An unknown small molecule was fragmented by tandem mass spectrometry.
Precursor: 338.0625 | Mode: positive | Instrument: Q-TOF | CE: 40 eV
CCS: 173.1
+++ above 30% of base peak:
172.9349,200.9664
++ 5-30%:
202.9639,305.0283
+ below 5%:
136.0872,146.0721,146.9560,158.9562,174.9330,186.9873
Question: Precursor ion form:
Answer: [M+H]+
Question: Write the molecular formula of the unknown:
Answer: C13H16BrN5O
Question: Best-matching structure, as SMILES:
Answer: CCn1cc(Br)c(C(=O)Nc2cccnc2N(C)C)n1
